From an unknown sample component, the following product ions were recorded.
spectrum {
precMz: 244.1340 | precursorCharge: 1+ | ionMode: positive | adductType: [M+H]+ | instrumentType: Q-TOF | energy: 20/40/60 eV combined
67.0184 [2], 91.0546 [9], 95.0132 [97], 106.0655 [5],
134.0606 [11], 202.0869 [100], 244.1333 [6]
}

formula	C15H17NO2
smiles	Cc1cccc(C(C)C)c1NC(=O)c1ccoc1
